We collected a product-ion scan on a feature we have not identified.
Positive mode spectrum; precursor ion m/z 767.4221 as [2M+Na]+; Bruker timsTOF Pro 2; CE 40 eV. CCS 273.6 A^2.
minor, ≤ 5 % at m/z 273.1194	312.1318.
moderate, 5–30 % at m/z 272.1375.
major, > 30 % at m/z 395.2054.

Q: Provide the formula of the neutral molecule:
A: C20H28N4O3
Q: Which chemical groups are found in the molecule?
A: amide, tertiary amine, benzene ring
Q: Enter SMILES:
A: CCc1ccccc1NC(=O)CN(C)CC(=O)Nc1cc(C(C)(C)C)no1
